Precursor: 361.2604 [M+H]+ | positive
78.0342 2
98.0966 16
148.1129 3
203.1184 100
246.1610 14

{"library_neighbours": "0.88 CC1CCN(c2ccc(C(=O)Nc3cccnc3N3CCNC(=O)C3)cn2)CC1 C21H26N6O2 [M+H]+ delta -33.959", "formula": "C20H32N4O2", "precursor_ion": "C20H33N4O2+", "fragments": "246.1610 C14H20N3O+; 203.1184 C12H15N2O+; 98.0966 C6H12N+", "name": "N-[2-(3,3-dimethylmorpholin-4-yl)ethyl]-6-(4-methylpiperidin-1-yl)pyridine-3-carboxamide", "smiles": "C(CN1CCOCC1(C)C)NC(=O)c1ccc(N2CCC(C)CC2)nc1", "instrument": "Bruker timsTOF Pro 2", "collision_energy": "60 eV", "ccs": "197.4"}
